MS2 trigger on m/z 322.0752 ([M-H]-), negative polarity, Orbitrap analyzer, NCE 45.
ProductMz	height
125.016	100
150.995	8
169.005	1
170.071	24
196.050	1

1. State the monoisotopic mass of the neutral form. 323.0825
2. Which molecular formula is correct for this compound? C18H14ClN3O
3. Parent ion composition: C18H13ClN3O-
4. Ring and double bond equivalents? 13
5. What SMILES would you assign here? c1ccccc1-c1ncc(NC(=O)Cc2ccc(Cl)cc2)cn1
